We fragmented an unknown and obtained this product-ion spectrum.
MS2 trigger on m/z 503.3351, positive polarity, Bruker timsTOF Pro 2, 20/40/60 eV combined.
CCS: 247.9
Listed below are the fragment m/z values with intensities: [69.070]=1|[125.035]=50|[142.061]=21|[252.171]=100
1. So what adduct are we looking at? [2M+H]+
2. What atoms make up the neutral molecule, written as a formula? C13H21N3O2
3. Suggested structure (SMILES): Cn1cc(C(=O)NC2CCC(C)(C)CC2)[nH]c1=O
